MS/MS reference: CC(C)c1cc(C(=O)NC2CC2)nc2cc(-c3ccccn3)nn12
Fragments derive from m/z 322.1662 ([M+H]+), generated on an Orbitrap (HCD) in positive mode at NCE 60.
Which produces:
Large (over 30%): 67.054; 78.033 [C5H4N+]; 91.054; 96.044; 163.123; 223.098 [C13H11N4+]; 224.106; 237.113 [C14H13N4+]; 239.129 [C14H15N4+]; 267.160 | Medium (5 to 30%): 171.066 [C9H7N4+]; 215.093 [C11H11N4O+]; 222.090; 292.120 [C16H14N5O+]; 306.135 [C17H16N5O+]; 322.167 [C18H20N5O+]
